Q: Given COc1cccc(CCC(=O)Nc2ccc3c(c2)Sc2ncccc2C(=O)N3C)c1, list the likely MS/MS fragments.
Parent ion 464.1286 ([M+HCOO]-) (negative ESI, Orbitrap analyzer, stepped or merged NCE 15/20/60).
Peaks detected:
Strong [over 30%] | 256.054 [C13H10N3OS-] / 418.123 [C23H20N3O3S-]
Medium [5 to 30%] | 197.071 / 222.066 [C13H8N3O-] / 241.031 / 255.046 / 268.018 [C13H6N3O2S-]
Weak [up to 5%] | 41.998 [CNO-] / 56.980 / 81.975 / 182.048 / 195.048 / 207.043 / 359.085 [C21H15N2O2S-]
